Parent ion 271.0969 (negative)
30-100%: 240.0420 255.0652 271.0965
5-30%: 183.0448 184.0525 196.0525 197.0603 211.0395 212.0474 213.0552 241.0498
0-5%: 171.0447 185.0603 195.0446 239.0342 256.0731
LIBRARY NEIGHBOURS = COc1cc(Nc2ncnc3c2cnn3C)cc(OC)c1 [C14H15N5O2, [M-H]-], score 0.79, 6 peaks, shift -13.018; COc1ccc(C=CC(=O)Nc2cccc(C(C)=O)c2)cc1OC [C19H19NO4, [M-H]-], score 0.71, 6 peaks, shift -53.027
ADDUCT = [M-H]-
CANDIDATE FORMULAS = C11H16F4O3 (+2.3 ppm), C16H16O4 (-2.5 ppm), C9H21FN2O2S2 (+4.9 ppm); 13 CHNOPSFCl formulas within 5 ppm
FORMULA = C16H16O4
FRAGMENTS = 255.0652 C15H11O4-, 240.0420 C14H8O4-, 212.0474 C13H8O3-
CLASS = Phenylpropanoids and polyketides / Stilbenes
NP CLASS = Shikimates and Phenylpropanoids > Stilbenoids
GROUPS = phenol; methoxy; benzene ring
SMILES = COc1cc(C=Cc2ccc(O)c(O)c2)cc(OC)c1
NAME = 3'-Hydroxypterostilbene
REPORTED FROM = Sphaerophysa salsula
INSTRUMENT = Orbitrap ID-X, MSn scans merged into one pseudo-MS2
COLLISION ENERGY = merged NCE 20/40/45/60
